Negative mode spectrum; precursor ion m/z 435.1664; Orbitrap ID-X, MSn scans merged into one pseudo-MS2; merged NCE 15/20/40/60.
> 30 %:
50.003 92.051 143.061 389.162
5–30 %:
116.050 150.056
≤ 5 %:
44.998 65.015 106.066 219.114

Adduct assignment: [M+HCOO]-. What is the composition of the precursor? C23H23N4O5-. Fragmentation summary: 389.162 C22H21N4O3-, 143.061 C9H7N2-, 50.003 C3N-. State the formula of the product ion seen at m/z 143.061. C9H7N2-. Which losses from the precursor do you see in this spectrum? CH2O2 (formic acid from the adduct) to 389.162. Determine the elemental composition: C22H22N4O3. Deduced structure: Cc1c(NC(=O)c2cnn(-c3ccccc3)c2)cccc1C(=O)N1CCOCC1.
